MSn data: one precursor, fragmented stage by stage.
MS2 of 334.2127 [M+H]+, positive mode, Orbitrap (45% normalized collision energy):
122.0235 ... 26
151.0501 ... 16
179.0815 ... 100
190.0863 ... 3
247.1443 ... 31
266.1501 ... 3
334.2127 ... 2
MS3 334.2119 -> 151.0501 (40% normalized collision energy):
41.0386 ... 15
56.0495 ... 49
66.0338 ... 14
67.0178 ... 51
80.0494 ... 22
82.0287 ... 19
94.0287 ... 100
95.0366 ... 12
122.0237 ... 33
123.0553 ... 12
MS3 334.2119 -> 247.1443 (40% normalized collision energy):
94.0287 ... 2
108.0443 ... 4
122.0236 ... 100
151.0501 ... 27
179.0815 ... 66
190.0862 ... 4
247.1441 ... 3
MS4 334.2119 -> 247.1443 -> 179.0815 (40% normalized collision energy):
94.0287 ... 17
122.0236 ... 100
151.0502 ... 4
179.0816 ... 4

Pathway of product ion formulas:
C18H28N3O3+ -(C11H21NO)-> C7H7N2O2+
C18H28N3O3+ -(C4H9NO)-> C14H19N2O2+ -(C5H8)-> C9H11N2O2+
{"formula": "C18H27N3O3", "smiles": "O=C(NCCCN1CCOCC1)c1ccnc(OC2CCCC2)c1"}
